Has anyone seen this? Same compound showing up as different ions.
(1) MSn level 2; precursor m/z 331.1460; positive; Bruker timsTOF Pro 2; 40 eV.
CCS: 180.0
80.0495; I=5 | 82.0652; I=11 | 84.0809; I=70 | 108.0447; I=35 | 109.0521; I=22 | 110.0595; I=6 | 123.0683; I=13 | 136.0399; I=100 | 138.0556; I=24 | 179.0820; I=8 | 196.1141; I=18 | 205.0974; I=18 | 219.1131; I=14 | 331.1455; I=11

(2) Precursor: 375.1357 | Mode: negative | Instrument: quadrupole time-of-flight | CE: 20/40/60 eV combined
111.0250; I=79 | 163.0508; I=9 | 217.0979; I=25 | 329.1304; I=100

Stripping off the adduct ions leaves 330.1387 from 331.1460 as [M+H]+; 330.1375 from 375.1357 as [M+HCOO]-.
FORMULA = C18H19FN2O3
FRAGMENTS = from the [M+HCOO]- precursor, 329.1304 C18H18FN2O3-; 217.0979 C12H13N2O2-; 163.0508 C8H7N2O2-; 111.0250 C6H4FO-
SMILES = Fc1ccccc1OC1CCN(C(=O)c2c[nH]c(=O)cc2C)CC1
NAME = 5-[4-(2-fluorophenoxy)piperidine-1-carbonyl]-4-methyl-1,2-dihydropyridin-2-one
